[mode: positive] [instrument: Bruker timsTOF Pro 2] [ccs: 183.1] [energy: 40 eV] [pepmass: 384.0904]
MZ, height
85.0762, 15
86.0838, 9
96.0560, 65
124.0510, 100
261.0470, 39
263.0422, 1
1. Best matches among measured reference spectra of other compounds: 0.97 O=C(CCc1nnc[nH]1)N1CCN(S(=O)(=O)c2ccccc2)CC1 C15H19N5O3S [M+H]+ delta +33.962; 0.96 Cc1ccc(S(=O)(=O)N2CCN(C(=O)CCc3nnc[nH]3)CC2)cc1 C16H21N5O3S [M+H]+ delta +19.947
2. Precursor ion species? [M+H]+
3. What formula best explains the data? C15H18ClN5O3S
4. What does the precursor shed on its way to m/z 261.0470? C5H5N3O
5. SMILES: O=C(CCc1nnc[nH]1)N1CCN(S(=O)(=O)c2ccc(Cl)cc2)CC1
6. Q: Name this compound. 1-[4-(4-chlorobenzenesulfonyl)piperazin-1-yl]-3-(4H-1,2,4-triazol-3-yl)propan-1-one
